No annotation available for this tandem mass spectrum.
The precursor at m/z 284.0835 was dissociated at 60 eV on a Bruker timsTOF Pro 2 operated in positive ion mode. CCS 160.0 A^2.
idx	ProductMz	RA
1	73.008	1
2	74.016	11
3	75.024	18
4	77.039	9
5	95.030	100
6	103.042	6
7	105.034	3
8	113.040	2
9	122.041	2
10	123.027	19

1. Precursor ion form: [M+H]+
2. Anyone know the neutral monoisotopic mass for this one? 283.0757
3. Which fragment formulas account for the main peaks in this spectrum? 95.030 C6H4F+; 77.039 C6H5+
4. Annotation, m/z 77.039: C6H5+
5. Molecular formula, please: C15H10FN3O2
6. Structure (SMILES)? O=C(Nc1nonc1-c1ccccc1)c1cccc(F)c1
